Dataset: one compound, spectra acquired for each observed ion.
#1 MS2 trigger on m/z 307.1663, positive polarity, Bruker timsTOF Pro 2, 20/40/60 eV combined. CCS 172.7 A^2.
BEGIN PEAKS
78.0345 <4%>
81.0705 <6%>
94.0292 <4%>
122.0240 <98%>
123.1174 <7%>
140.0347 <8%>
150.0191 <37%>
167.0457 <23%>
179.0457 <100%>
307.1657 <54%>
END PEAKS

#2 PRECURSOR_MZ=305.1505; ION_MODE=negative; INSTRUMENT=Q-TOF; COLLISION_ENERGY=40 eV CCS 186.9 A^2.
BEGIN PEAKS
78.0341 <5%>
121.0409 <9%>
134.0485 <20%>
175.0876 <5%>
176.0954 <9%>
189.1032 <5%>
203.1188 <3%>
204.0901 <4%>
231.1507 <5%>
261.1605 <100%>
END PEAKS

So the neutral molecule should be 306.1590 from 307.1663 as [M+H]+; 306.1578 from 305.1505 as [M-H]-.
{"formula": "C16H22N2O4", "fragments": "from the [M-H]- precursor, 261.1605 C15H21N2O2-; 176.0954 C10H12N2O-; 175.0876 C10H11N2O-; 134.0485 C7H6N2O-; 121.0409 C6H5N2O-", "smiles": "C1CCCOC1C(C)(C)CNC(=O)c1ccc(C(=O)O)cn1"}
